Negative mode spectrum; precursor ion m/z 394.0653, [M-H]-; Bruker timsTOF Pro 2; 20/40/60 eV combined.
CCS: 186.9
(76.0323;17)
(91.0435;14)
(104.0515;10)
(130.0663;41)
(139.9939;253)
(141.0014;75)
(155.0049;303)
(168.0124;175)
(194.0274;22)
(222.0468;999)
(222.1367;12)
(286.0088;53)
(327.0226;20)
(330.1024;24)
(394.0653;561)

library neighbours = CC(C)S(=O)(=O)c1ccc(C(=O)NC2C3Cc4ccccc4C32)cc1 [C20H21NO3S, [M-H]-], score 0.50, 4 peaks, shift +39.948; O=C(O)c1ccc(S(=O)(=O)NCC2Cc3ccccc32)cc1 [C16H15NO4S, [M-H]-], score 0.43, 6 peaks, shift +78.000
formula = C15H17N5O4S2
fragments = 168.0124 C7H6NO2S-, 141.0014 C6H5O2S-, 139.9939 C4H2N3OS-
smiles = CC(C#N)CNS(=O)(=O)c1ccc(S(=O)(=O)N2CCn3nccc32)cc1
